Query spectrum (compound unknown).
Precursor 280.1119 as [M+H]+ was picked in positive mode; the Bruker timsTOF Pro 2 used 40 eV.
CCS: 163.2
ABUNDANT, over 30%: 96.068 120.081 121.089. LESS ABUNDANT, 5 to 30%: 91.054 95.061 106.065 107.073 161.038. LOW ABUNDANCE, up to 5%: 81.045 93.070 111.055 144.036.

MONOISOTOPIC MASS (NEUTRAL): 279.1041. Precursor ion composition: C13H18N3O2S+. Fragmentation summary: 121.089 C8H11N+, 120.081 C8H10N+, 96.068 C5H8N2+. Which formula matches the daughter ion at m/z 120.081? C8H10N+. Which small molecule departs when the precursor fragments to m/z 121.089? C5H7N2O2S. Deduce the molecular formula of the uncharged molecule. C13H17N3O2S. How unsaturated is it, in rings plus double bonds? 7. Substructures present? aniline nitrogen; sulfonamide; benzene ring; pyrazole. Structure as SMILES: Cc1cccc(N(C)S(=O)(=O)c2c(C)n[nH]c2C)c1.
